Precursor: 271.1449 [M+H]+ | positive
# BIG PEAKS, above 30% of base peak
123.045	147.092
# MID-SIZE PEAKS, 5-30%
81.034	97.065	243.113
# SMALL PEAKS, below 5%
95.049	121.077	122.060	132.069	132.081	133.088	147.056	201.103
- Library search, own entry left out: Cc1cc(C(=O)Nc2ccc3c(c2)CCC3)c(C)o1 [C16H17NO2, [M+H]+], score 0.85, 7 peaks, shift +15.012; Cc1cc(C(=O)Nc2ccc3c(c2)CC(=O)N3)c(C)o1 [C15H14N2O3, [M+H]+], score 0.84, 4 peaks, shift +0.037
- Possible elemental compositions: C13H19FN2O3 (-1.3 ppm), C16H18N2O2 (+2.9 ppm), C14H23O3P (-3.2 ppm); 19 CHNOPSFCl formulas within 10 ppm
- Based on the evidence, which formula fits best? C16H18N2O2
- Note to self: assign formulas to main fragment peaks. 243.113 C14H15N2O2+; 147.092 C9H11N2+; 123.045 C7H7O2+; 122.060 C7H8NO+; 121.077 C7H9N2+; 97.065 C6H9O+; 81.034 C5H5O+
- Number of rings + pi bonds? 9
- Structure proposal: Cc1cc(C(=O)Nc2ccc3c(c2)CCCN3)c(C)o1
- Which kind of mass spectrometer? Bruker timsTOF Pro 2
- Energy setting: 40 eV
- Collision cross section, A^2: 167.8
